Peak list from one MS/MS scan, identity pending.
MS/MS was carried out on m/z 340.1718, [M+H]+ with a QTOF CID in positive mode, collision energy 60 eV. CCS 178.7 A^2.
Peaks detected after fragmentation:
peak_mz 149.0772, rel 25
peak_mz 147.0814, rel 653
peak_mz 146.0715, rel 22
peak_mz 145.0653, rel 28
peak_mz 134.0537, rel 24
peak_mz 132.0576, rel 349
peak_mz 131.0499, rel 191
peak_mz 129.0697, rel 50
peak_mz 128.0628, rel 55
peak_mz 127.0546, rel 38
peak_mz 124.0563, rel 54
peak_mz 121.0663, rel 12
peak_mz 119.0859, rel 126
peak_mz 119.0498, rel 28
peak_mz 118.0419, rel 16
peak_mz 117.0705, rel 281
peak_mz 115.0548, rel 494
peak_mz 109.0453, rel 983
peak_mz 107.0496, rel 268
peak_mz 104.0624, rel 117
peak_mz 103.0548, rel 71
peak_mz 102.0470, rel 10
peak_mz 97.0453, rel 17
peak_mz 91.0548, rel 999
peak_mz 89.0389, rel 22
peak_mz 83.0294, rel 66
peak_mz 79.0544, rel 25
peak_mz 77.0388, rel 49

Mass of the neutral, [M+H]+ basis: 340.1718 - 1.0073 = 339.1645 Da
Of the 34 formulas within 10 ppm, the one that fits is C21H22FNO2 (+3.1 ppm, RDBE 11).
Given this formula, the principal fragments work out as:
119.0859 C9H11+, loss of C12H12FNO2
115.0548 C9H7+, loss of C12H16FNO2
109.0453 C7H6F+, loss of C14H17NO2; fluorobenzyl
107.0496 C7H7O+, loss of C14H16FNO
104.0624 C8H8+, loss of C13H15FNO2
103.0548 C8H7+, loss of C13H16FNO2
91.0548 C7H7+, loss of C14H16FNO2; benzyl/tropylium
Substructures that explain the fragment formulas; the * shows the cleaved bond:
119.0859 *c1cccc2c1CCC2*
115.0548 *c1cccc2c1CCC2*
109.0453 *Cc1ccccc1F
107.0496 *c1cccc(OC)c1*
Identified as Fc1ccccc1CC1(C(=O)NC2CCc3c(OC)cccc32)CC1 (molecular formula C21H22FNO2).
